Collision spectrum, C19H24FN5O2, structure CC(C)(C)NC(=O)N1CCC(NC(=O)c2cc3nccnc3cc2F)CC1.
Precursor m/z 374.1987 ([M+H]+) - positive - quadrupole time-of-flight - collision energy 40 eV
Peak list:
mz,intensity
67.0541,5
84.0807,82
175.0307,100
180.0462,26
192.0566,47
258.1048,11
275.1302,12
301.1100,22
Ion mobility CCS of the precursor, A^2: 192.7
